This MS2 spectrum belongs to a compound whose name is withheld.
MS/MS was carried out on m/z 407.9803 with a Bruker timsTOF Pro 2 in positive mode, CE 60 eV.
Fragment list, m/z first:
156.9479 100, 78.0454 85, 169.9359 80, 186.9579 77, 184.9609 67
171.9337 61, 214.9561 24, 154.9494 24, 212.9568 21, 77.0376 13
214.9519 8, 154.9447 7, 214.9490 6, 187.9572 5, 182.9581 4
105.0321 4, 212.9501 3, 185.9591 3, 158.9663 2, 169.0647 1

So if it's [M+H]+, the molecule itself is 407.9803 - 1.0073 = 406.9730 Da.
Allowing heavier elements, C16H11BrFN3O2S fits at -2.2 ppm (RDBE 12).
Assigned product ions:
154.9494 C6H4Br+, loss of C10H8FN3O2S
105.0321 C7H5O+, loss of C9H7BrFN3OS; benzoyl
77.0376 C6H5+, loss of C10H7BrFN3O2S; phenyl
For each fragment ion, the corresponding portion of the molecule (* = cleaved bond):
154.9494 *c1cc(*)cc(Br)c1
105.0321 *c1cc(*)cc(OC)c1
77.0376 *c1ccc(*)cc1
Our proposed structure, COc1cc(Br)cc(C(=O)Nc2nc(-c3ccc(F)cc3)ns2)c1, matches the formula C16H11BrFN3O2S.
